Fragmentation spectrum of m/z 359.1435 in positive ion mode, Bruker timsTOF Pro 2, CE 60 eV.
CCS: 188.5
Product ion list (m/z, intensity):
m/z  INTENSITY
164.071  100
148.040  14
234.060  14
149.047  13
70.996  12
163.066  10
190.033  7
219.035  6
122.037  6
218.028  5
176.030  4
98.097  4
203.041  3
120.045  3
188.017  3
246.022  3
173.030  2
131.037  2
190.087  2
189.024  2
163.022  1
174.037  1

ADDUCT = [M+H]+
NEUTRAL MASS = 358.1351
PRECURSOR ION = C19H23N2O3S+
FRAGMENTS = 234.060 C12H12NO2S+, 219.035 C11H9NO2S+, 190.033 C10H8NOS+
FORMULA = C19H22N2O3S
GROUPS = amide, methoxy, benzene ring, thiazole
SMILES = C1CC1N(CC=C)C(=O)Cc1csc(-c2ccc(OC)c(OC)c2)n1
